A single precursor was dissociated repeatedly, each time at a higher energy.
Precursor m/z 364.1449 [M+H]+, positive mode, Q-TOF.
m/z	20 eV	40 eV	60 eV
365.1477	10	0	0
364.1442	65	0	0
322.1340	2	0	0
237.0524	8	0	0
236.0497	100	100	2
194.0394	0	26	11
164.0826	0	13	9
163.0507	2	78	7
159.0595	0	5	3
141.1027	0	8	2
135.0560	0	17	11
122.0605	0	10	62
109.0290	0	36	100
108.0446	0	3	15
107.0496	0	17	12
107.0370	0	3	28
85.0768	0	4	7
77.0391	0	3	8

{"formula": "C16H21N5O3S", "smiles": "CC(=O)N1CCN(C(=O)CSc2nnc(-c3ccoc3C)n2C)CC1"}
